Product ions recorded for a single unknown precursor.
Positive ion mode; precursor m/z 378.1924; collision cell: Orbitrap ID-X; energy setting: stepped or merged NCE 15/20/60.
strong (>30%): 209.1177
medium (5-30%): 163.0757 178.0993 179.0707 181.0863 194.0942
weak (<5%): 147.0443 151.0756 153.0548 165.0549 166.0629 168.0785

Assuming [M+NH4]+, subtracting the adduct gives 378.1924 - 18.0338 = 360.1586 Da for the neutral.
39 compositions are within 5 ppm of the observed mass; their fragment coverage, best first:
C18H21FN4O3 -3.3 ppm, 100%
C20H24O6 +3.6 ppm, 100%
C19H25N2O3P -4.7 ppm, 100%
C13H24N6O4S +1.7 ppm, 98%
Tie-break: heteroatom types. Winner C20H24O6 (+3.6 ppm, RDBE 9); runner-up C18H21FN4O3 needs more element kinds.
The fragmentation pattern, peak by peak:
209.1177 C12H17O3+, loss of C8H11NO3
194.0942 C11H14O3+, loss of C9H14NO3
181.0863 C10H13O3+, loss of C10H15NO3
179.0707 C10H11O3+, loss of C10H17NO3
178.0993 C11H14O2+, loss of C9H14NO4
168.0785 C9H12O3+, loss of C11H16NO3
166.0629 C9H10O3+, loss of C11H18NO3
163.0757 C10H11O2+, loss of C10H17NO4
151.0756 C9H11O2+, loss of C11H17NO4
Here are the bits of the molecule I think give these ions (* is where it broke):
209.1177 *C(C)Cc1cc(OC)c(OC)c(OC)c1
194.0942 *CC(C)Oc1ccc(C=O)cc1OC
181.0863 *Cc1cc(OC)c(OC)c(OC)c1
179.0707 *C(C)Oc1ccc(C=O)cc1OC
Pretty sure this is COc1cc(C=O)ccc1OC(C)Cc1cc(OC)c(OC)c(OC)c1 - formula checks out as C20H24O6.
Assigned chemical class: Benzenoids > Benzene and substituted derivatives > Phenylpropanes
